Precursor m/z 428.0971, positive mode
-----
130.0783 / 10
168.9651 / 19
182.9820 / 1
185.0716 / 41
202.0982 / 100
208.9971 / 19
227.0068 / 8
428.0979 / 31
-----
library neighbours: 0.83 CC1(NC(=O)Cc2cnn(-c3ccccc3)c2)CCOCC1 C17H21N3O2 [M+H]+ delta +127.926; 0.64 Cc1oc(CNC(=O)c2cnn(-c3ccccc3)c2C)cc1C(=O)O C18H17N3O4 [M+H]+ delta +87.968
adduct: [M+H]+
formula: C21H22BrN3O2
fragments: 208.9971 C10H10Br+, 202.0982 C11H12N3O+, 185.0716 C11H9N2O+, 168.9651 C7H6Br+, 130.0783 C10H10+
smiles: Cc1c(C(=O)NC(c2ccc(Br)cc2)C(C)CO)cnn1-c1ccccc1
name: N-[1-(4-bromophenyl)-3-hydroxy-2-methylpropyl]-5-methyl-1-phenyl-1H-pyrazole-4-carboxamide
instrument: Bruker timsTOF Pro 2
collision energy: 20 eV
ccs: 201.2
